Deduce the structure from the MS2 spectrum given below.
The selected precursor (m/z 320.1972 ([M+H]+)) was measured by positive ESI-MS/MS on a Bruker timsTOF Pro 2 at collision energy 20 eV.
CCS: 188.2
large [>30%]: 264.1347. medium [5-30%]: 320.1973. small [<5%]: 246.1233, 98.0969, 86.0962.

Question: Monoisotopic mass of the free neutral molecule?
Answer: 319.1896
Question: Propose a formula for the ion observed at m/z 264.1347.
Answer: C13H18N3O3+
Question: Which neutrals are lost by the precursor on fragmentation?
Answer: C4H8 (butene) to 264.1347
Question: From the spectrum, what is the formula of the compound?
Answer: C17H25N3O3
Question: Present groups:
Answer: ester, amide, tertiary amine, pyridine
Question: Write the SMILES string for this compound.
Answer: CN(C)C1(CNC(=O)c2ccc(C(=O)OC(C)(C)C)cn2)CC1
Question: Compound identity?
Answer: tert-butyl 6-({[1-(dimethylamino)cyclopropyl]methyl}carbamoyl)pyridine-3-carboxylate
